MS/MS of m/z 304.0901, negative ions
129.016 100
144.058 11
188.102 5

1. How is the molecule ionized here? [M-H]-
2. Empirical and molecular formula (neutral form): C15H13F2N3O2
3. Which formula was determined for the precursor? C15H12F2N3O2-
4. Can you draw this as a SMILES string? N#Cc1ccc(NCC(O)COc2ccc(F)c(F)c2)nc1
5. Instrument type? Bruker timsTOF Pro 2
6. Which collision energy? 20 eV
7. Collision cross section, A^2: 178.7
